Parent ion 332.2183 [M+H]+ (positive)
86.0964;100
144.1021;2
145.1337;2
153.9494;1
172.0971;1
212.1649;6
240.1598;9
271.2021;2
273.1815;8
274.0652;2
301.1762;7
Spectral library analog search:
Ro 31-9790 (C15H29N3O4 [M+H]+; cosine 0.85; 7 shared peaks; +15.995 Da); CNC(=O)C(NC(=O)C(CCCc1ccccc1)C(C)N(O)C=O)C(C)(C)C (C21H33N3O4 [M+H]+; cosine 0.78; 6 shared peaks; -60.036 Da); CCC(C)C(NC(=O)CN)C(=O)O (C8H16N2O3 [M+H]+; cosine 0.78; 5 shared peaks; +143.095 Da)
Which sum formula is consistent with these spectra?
C15H29N3O5
State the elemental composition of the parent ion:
C15H30N3O5+
Which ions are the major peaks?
301.1762 C14H25N2O5+, 273.1815 C13H25N2O4+, 240.1598 C13H22NO3+, 212.1649 C12H22NO2+, 86.0964 C5H12N+
Precursor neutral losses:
CH5N (methylamine) to 301.1762
Is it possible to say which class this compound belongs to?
Alcohols and polyols
Proposed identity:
Marimastat
Best-matching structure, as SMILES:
CNC(=O)C(NC(=O)C(CC(C)C)C(O)C(=O)NO)C(C)(C)C
Which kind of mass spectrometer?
Orbitrap ID-X
Which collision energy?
NCE 20
